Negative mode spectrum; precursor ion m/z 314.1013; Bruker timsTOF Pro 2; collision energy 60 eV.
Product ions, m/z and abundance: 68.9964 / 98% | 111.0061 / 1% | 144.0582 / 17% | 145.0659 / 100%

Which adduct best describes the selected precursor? [M-H]-
Neutral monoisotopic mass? 315.1082
Lost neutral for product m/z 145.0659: C5H6F3NO2
Which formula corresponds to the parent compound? C15H16F3NO3
Can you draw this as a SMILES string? Cc1cc2cc(C(=O)NCCC(O)C(F)(F)F)oc2cc1C
